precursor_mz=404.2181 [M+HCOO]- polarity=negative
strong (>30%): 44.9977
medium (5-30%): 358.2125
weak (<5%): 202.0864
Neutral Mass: 359.2209
Formula: C20H29N3O3
Fragments: 358.2125 C20H28N3O3-
Smiles: C(=O)(NC1CC(=O)N(c2ccc(OCC)cc2)C1)NC1CCCCC1C
Instrument: Orbitrap ID-X
Collision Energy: 20% (normalized)
